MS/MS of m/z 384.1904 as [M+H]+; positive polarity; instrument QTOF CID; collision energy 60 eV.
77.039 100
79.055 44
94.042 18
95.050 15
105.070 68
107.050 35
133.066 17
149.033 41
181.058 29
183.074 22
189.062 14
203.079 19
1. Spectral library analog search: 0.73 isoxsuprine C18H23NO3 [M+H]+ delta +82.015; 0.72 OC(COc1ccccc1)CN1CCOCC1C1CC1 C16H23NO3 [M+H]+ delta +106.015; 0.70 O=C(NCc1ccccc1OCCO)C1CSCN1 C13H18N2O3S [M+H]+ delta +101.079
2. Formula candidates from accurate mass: C20H28F2NO2P (+1.4 ppm), C19H24F3N3O2 (+2.8 ppm), C13H26FN5O7 (+3.9 ppm), C19H30NO5P (-7.9 ppm), C18H32Cl2FNO2 (+9.7 ppm); 68 CHNOPSFCl formulas within 10 ppm
3. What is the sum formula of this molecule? C19H24F3N3O2
4. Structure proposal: CN(CC(O)COc1ccccc1)CC1CCc2nc(C(F)(F)F)cn2C1
